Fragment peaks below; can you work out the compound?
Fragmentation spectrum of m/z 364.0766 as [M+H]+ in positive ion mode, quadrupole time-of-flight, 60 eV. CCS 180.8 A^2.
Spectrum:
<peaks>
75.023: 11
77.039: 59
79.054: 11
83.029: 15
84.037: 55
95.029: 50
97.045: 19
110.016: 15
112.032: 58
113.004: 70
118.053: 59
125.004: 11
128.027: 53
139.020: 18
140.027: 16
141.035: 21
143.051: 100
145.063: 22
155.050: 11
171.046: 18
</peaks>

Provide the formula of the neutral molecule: C16H14FN3O4S. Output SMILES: COc1cc(F)c(S(=O)(=O)Nc2cnc3ccccc3n2)cc1OC.
